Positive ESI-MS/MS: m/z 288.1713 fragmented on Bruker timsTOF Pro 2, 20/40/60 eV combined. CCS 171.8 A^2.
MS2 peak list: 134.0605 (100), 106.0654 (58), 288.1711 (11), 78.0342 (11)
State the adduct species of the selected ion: [M+H]+. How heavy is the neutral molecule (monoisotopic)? 287.1634. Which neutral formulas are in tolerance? C8H23ClFN7O (+1.3 ppm), C16H21N3O2 (+2.3 ppm), C11H21F4N3O (+6.8 ppm); 14 CHNOPSFCl formulas within 10 ppm. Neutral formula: C16H21N3O2. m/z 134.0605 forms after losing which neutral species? C8H14N2O. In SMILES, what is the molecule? n1ccccc1CCC(=O)N1CC(=O)NC2CCCCC21.
